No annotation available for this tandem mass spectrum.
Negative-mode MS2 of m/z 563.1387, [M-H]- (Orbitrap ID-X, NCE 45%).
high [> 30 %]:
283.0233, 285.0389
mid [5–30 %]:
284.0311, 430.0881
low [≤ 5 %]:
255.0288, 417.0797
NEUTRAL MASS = 564.1479
PRECURSOR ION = C26H27O14-
FRAGMENTS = 430.0881 C21H18O10-, 285.0389 C15H9O6-, 283.0233 C15H7O6-
FORMULA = C26H28O14
RDBE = 13
CLASS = Flavonoids / Flavonoid glycosides
NP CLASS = Shikimates and Phenylpropanoids / Flavonoids
GROUPS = phenol; alcohol; glycoside; benzene ring
SMILES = CC1OC(Oc2cc(O)c3c(=O)c(OC4OCC(O)C(O)C4O)c(-c4ccc(O)cc4)oc3c2)C(O)C(O)C1O
NAME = Kaenpferol 3-xyloside 7-rhamnoside
REPORTED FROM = Vicia faba, Lotus tenuis, among others
